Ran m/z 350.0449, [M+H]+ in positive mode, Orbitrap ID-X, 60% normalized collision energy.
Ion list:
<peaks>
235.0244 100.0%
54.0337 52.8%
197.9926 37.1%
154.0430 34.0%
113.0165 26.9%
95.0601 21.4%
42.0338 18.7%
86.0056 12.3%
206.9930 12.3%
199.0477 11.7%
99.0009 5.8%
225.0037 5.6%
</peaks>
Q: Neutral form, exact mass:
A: 349.0376
Q: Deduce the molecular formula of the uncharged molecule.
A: C12H11ClF3N5S
Q: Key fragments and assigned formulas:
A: 235.0244 C9H7ClF3N2+; 154.0430 C6H8N3S+; 54.0337 C3H4N+
Q: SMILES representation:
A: Cc1nnc(N2CC(Nc3ncc(C(F)(F)F)cc3Cl)C2)s1
